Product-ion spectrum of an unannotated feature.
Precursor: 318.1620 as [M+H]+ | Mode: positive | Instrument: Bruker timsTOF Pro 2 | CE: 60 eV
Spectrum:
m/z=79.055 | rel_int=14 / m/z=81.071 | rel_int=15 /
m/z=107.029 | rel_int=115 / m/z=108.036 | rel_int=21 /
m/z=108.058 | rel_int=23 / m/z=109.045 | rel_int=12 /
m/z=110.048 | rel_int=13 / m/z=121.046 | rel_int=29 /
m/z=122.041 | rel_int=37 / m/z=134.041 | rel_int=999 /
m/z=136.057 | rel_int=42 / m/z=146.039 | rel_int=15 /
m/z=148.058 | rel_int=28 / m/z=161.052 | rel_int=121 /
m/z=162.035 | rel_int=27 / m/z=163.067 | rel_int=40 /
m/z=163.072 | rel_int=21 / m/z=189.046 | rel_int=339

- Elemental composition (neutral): C17H20FN3O2
- SMILES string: CN(CC1CCCOC1)C(=O)c1cncn1-c1ccc(F)cc1
- Name: 1-(4-fluorophenyl)-N-methyl-N-[(oxan-3-yl)methyl]-1H-imidazole-5-carboxamide
